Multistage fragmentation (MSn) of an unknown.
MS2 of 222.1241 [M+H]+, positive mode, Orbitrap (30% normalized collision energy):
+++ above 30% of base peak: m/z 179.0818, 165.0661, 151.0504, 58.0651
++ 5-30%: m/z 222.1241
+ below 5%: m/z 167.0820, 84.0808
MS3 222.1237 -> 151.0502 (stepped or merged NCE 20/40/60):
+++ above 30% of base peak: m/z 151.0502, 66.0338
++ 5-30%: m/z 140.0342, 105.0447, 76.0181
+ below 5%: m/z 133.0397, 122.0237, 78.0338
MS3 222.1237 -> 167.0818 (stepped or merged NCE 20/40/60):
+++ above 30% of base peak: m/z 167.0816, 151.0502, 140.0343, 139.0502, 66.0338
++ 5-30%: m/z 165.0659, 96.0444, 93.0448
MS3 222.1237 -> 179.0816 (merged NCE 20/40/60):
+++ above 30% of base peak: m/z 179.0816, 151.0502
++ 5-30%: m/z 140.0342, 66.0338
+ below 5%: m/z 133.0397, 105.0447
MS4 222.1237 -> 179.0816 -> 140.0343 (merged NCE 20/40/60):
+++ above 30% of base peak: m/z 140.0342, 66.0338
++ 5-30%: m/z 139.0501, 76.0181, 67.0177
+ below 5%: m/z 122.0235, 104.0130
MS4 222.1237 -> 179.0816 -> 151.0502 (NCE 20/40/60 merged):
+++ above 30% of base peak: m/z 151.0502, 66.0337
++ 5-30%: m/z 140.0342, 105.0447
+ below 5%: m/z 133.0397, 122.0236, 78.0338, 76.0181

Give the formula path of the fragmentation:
C11H16N3O2+ -(C4H9N)-> C7H7N2O2+
C11H16N3O2+ -(C3H5N)-> C8H11N2O2+
C11H16N3O2+ -(C2H5N)-> C9H11N2O2+ -(C2H4)-> C7H7N2O2+
Which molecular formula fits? C11H15N3O2
Structure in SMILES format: O=C(O)c1ccnc(N2CCCNCC2)c1
